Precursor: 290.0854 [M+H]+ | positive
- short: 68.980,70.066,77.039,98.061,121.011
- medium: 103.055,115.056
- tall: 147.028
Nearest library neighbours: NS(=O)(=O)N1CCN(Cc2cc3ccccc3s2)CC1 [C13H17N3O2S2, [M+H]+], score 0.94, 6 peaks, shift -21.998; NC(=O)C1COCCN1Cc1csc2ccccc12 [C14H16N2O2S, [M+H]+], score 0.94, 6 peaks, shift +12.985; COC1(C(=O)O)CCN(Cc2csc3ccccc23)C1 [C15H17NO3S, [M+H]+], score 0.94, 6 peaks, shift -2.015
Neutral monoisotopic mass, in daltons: 289.0773
What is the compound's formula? C15H15NO3S
What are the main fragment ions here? 147.028 C9H7S+; 98.061 C5H8NO+
The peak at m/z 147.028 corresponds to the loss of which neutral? C6H9NO3
Motif-indicating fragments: 77.039 = phenyl
DBE: 9
Molecular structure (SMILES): O=C(O)C1CCN(C(=O)Cc2csc3ccccc23)C1
Which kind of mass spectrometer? Bruker timsTOF Pro 2
Collision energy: 60 eV
CCS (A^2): 165.5
